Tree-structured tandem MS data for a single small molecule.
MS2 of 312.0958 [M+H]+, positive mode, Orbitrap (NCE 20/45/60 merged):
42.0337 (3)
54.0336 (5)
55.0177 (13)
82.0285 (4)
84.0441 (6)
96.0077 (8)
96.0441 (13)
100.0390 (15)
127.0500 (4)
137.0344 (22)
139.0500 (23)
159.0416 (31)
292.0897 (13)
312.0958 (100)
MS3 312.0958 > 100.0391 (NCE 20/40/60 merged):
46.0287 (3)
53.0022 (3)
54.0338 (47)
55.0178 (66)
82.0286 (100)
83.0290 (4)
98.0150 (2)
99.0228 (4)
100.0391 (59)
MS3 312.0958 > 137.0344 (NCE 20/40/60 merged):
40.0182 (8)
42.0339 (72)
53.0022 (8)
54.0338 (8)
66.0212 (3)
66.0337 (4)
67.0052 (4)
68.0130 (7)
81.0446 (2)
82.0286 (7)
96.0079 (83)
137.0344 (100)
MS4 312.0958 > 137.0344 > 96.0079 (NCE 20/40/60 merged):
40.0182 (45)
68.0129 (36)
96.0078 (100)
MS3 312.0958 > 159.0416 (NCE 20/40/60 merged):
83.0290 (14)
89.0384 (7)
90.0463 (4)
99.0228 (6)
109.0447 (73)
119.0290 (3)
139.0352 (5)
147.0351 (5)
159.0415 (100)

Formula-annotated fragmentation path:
C14H13F3N3O2+ -(C8H8F3N)-> C6H5N2O2+ -(C2H3N)-> C4H2NO2+
C14H13F3N3O2+ -(C6H7N3O2)-> C8H6F3+
1. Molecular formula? C14H12F3N3O2
2. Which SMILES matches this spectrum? COc1ncc(C(=O)NCc2ccc(C(F)(F)F)cc2)cn1
3. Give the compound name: 2-METHOXY-N-{[4-(TRIFLUOROMETHYL)PHENYL]METHYL}PYRIMIDINE-5-CARBOXAMIDE
